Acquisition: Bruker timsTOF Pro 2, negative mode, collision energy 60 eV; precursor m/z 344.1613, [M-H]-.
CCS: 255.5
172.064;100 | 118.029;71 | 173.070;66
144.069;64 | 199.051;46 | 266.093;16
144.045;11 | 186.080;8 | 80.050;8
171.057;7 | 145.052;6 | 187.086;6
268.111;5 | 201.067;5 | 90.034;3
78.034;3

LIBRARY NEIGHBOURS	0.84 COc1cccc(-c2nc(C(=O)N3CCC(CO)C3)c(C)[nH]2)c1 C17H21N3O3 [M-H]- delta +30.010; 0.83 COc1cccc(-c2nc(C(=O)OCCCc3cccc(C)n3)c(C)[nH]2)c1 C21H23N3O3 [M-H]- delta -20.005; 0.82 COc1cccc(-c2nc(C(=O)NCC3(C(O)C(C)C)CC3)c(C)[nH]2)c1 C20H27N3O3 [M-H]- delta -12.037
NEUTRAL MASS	345.1689
CANDIDATE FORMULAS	C18H23N3O4 (-0.8 ppm), C13H23F4N3O3 (+3.0 ppm), C13H26F3N3O2S (-3.5 ppm), C16H20FN7O (-8.0 ppm), C19H21F2N3O (+9.6 ppm); 50 CHNOPSFCl formulas within 10 ppm
FORMULA	C18H23N3O4
PRECURSOR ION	C18H22N3O4-
FRAGMENTS	266.093 C15H12N3O2-, 199.051 C11H7N2O2-, 187.086 C11H11N2O-, 186.080 C11H10N2O-, 173.070 C10H9N2O-, 172.064 C10H8N2O-, 171.057 C10H7N2O-, 80.050 C5H6N-
GROUPS	amide, alcohol, methoxy, benzene ring, pyrrolidine, imidazole
SMILES	COc1cccc(-c2nc(C(=O)N3CC(OC)CC3CO)c(C)[nH]2)c1
NAME	[(2S,4R)-4-methoxy-1-[2-(3-methoxyphenyl)-5-methyl-1H-imidazole-4-carbonyl]pyrrolidin-2-yl]methanol
